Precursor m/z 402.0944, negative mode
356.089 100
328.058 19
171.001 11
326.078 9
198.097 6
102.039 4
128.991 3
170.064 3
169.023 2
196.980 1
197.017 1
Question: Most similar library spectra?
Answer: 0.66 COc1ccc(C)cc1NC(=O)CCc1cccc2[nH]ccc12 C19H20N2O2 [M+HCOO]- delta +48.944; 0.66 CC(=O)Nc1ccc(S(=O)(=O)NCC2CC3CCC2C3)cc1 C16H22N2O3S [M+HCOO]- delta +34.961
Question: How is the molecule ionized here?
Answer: [M+HCOO]-
Question: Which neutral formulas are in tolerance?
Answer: C17H15N3O6 (+0.3 ppm), C17H21ClFNO2S (-1.0 ppm), C20H14F3NO2 (-4.1 ppm), C14H20Cl2F3N3 (-6.8 ppm), C20H17ClFNO2 (+8.4 ppm); 102 CHNOPSFCl formulas within 10 ppm
Question: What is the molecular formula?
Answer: C17H21ClFNO2S
Question: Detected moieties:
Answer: amide, thioether, benzene ring, aryl fluoride, aryl chloride
Question: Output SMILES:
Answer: c1(Cl)ccc(C2OCCC2C(=O)NCC2(SCC)CC2)cc1F
Question: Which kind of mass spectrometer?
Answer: Bruker timsTOF Pro 2
Question: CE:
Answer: 20/40/60 eV combined
Question: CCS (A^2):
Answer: 191.3
